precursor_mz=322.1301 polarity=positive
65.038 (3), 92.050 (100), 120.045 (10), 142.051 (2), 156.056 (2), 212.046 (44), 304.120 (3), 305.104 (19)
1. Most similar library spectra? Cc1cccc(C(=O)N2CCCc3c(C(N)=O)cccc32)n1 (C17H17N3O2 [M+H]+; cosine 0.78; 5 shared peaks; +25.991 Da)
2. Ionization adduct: [M+H]+
3. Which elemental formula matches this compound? C17H15N5O2
4. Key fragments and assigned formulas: 305.104 C17H13N4O2+; 212.046 C11H6N3O2+; 92.050 C6H6N+
5. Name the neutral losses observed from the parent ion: H3N (ammonia) to 305.104
6. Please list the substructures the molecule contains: amide, benzene ring, pyridine, pyrazole
7. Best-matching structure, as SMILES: N(C(=O)c1cccc(C)n1)c1ccc(-n2ccc(C(N)=O)n2)cc1
8. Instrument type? Bruker timsTOF Pro 2
9. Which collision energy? 40 eV
10. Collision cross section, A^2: 186.7
